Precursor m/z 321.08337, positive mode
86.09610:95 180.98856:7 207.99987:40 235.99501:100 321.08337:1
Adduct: [M+H]+
Candidate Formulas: C9H8F4N8O (+1.2 ppm), C14H16N4OS2 (-1.4 ppm), C15H19Cl2FO2 (+4.6 ppm); 38 CHNOPSFCl formulas within 5 ppm
Formula: C14H16N4OS2
Rdbe: 9
Groups: tertiary amine; piperidine; thiophene; thiazole
Smiles: Oc1c(C(c2ccsc2)N2CCCCC2)sc2ncnn12
Instrument: Orbitrap ID-X
Collision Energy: NCE 30
